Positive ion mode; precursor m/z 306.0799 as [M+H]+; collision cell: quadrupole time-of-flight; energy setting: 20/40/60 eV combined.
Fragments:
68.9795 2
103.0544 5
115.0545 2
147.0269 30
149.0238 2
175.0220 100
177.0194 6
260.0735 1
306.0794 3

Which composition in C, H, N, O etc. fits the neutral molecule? C15H15NO4S
Functional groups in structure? carboxylic acid; amide; benzene ring; morpholine; thiophene
Structure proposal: Cc1c(C(=O)N2CCOC(C(=O)O)C2)sc2ccccc12
Which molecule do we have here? 4-(3-methyl-1-benzothiophene-2-carbonyl)morpholine-2-carboxylic acid
